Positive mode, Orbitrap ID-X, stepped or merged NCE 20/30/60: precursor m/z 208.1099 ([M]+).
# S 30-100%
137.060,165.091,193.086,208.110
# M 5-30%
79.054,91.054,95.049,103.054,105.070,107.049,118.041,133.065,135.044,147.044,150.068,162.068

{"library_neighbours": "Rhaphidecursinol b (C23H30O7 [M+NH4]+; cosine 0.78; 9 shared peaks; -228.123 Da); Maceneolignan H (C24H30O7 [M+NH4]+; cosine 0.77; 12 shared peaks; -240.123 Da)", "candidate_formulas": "C5H16N6OS (-0.9 ppm), C12H16O3 (+2.4 ppm), C9H17FO4 (-3.1 ppm); 4 CHNOPSFCl formulas within 5 ppm", "formula": "C12H16O3", "diagnostic_ions": "91.054 = benzyl/tropylium", "class": "Anisoles", "groups": "methoxy, benzene ring", "smiles": "O(C)c1cc(OC)c(OC)cc1C=CC", "name": "alpha-Asarone", "reported_from": "Acorus calamus, Acorus gramineus, Daucus carota, Piper cubeba, among others"}
